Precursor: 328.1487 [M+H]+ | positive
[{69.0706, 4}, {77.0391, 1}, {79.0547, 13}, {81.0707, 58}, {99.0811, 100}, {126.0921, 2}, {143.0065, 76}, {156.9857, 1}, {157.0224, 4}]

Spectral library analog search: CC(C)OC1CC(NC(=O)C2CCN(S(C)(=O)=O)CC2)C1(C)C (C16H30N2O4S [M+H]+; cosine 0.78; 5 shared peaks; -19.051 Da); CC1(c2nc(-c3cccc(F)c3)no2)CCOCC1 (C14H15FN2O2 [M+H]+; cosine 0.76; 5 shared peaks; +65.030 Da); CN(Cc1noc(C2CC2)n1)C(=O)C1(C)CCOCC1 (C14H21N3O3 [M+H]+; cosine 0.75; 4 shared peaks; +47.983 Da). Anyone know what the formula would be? C17H23ClFNO2. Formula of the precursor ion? C17H24ClFNO2+. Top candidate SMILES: N(CC(C)(C)c1ccc(F)cc1Cl)C(=O)C1(C)CCOCC1. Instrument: Bruker timsTOF Pro 2. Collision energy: 40 eV.
